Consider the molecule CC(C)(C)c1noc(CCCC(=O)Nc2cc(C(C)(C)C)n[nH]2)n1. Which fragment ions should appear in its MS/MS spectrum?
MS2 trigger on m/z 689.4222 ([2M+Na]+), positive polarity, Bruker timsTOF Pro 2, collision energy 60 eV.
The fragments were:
# +++ (30-100%)
300.1428 [C13H19N5NaO2+] / 356.2067 [C17H27N5NaO2+]
# ++ (5-30%)
162.1012 [C7H13N3Na+] / 258.1224
# + (0-5%)
161.0329 [C6H6N2NaO2+]
Collision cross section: 258.0
